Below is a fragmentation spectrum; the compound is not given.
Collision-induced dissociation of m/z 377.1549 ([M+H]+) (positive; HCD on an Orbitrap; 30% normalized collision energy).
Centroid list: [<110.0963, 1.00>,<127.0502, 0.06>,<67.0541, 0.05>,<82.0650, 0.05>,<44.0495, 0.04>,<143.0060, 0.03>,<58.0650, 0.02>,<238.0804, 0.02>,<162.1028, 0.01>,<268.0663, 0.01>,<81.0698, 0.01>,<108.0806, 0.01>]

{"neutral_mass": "376.1466", "precursor_ion": "C19H23ClFN4O+", "fragments": "143.0060 C7H5ClF+; 110.0963 C7H12N+; 82.0650 C5H8N+; 67.0541 C5H7+; 44.0495 C2H6N+", "formula": "C19H22ClFN4O", "rdbe": "10", "class": "Carboxylic acid derivatives", "groups": "amide, tertiary amine, benzene ring, piperidine, pyrrolidine, imidazole, aryl fluoride", "smiles": "CN1CC2C(C1)C2CN(Cc1ccc(F)c(Cl)c1)C(=O)c1cn(C)cn1"}
